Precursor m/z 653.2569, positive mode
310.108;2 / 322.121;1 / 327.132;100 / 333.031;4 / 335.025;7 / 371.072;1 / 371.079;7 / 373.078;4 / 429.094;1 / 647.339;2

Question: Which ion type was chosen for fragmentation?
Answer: [2M+H]+
Question: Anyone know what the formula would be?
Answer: C16H17F3N2O2
Question: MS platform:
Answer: Bruker timsTOF Pro 2
Question: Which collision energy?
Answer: 20 eV
Question: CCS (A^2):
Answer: 235.6
